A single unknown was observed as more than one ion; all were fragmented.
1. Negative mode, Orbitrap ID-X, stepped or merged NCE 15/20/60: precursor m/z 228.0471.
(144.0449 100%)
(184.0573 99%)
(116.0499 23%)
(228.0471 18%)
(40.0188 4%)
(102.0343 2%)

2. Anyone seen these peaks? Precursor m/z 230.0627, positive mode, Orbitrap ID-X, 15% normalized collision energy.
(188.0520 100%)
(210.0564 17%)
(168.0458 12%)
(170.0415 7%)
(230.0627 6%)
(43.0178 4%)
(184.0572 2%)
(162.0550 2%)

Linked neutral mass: 229.0544 from 228.0471 as [M-H]-; 229.0554 from 230.0627 as [M+H]+
Question: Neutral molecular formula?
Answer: C10H9F2NO3
Question: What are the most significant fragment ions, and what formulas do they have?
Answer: from the [M+H]+ precursor, 210.0564 C10H9FNO3+; 188.0520 C8H8F2NO2+; 170.0415 C8H6F2NO+; 168.0458 C8H7FNO2+; 43.0178 C2H3O+
Question: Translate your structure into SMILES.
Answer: CC(=O)Nc1ccccc1C(F)(F)C(=O)O
